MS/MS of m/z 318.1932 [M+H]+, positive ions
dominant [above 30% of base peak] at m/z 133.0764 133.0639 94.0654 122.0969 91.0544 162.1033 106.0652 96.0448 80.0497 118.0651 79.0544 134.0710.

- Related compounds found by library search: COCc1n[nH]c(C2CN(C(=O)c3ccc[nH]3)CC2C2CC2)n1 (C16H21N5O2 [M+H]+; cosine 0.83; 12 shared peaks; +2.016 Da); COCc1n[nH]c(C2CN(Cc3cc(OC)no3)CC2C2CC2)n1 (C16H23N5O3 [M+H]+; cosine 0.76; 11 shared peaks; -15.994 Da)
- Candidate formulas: C11H26F3N5S (-0.6 ppm), C16H23N5O2 (+2.4 ppm), C13H24F5N3 (-9.8 ppm); 15 CHNOPSFCl formulas within 10 ppm
- Which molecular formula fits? C16H23N5O2
- MS2 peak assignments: 162.1033 C9H12N3+; 133.0764 C8H9N2+; 122.0969 C8H12N+; 94.0654 C6H8N+; 91.0544 C7H7+
- Neutral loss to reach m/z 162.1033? C7H12N2O2
- Please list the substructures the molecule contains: methoxy; tertiary amine; pyrrolidine
- Compound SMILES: C1C(c2nc(COC)n[nH]2)C(C2CC2)CN1Cc1coc(C)n1
- Instrument: Bruker timsTOF Pro 2
- Collision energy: 60 eV
- CCS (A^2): 177.6
